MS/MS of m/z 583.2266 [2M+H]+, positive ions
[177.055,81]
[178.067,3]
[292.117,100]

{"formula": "C15H17NO5", "fragments": "292.117 C15H18NO5+, 177.055 C10H9O3+", "smiles": "O=C(O)C1CCN(C(=O)c2ccc3c(c2)OCCCO3)C1", "name": "1-(3,4-dihydro-2H-1,5-benzodioxepine-7-carbonyl)pyrrolidine-3-carboxylic acid", "instrument": "Bruker timsTOF Pro 2", "collision_energy": "stepped 20/40/60 eV", "ccs": "231.4"}
